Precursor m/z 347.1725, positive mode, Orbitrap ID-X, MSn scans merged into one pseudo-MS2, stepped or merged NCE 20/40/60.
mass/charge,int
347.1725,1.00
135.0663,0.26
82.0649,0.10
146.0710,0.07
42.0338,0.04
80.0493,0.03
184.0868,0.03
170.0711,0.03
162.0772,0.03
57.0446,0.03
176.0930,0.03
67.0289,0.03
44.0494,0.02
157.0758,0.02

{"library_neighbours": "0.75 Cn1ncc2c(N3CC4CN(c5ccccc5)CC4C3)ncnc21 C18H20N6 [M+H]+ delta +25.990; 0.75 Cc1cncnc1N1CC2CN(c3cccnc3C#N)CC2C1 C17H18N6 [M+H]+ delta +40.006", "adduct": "[M+H]+", "formula": "C18H18N8", "fragments": "146.0710 C8H8N3+, 135.0663 C6H7N4+, 82.0649 C5H8N+", "smiles": "Cc1nnc2ccc(N3CC4CN(c5cccnc5C#N)CC4C3)nn12"}
